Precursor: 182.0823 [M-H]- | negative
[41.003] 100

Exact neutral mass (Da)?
183.0895
State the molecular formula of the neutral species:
C9H13NO3
Which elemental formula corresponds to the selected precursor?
C9H12NO3-
Enter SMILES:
Cc1noc(C)c1CC(C)C(=O)O
Instrument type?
Orbitrap ID-X
Collision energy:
NCE 60%
